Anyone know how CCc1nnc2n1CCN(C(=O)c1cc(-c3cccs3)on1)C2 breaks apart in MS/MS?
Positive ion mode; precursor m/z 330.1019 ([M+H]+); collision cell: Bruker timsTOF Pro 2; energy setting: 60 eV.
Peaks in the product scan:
82.9958 6 C4H3S+
94.9956 6
96.0563 5 C4H6N3+
98.0721 7 C4H8N3+
109.0114 10
109.0643 4
110.0720 17 C5H8N3+
110.9908 100
120.0033 4
122.0065 54 C6H4NS+
124.0878 100 C6H10N3+
132.9987 7 C7H3NS+
134.0064 9 C7H4NS+
150.0011 5 C7H4NOS+
151.0985 50 C7H11N4+
177.9965 13 C8H4NO2S+
